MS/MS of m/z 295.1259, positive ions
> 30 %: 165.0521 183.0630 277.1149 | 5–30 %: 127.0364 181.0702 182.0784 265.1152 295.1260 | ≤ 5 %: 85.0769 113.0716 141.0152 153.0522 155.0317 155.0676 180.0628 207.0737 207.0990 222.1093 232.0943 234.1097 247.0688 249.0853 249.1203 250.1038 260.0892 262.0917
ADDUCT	[M+H]+
CANDIDATE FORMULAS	C15H16F2N2O2 (+2.2 ppm), C10H17ClF2N6 (+5.1 ppm), C18H15FN2O (+6.1 ppm), C8H19N6O4P (-6.5 ppm), C11H23N2O3PS (+6.5 ppm); 30 CHNOPSFCl formulas within 10 ppm
FORMULA	C15H16F2N2O2
GROUPS	amide, nitrile, benzene ring, aryl fluoride
NAME	rac-2-cyano-N-[(2R,3S)-2-(3,4-difluorophenyl)oxolan-3-yl]-2,2-dimethylacetamide
SMILES	CC(C)(C#N)C(=O)NC1CCOC1c1ccc(F)c(F)c1
INSTRUMENT	Bruker timsTOF Pro 2
COLLISION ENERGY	20 eV
CCS	168.3
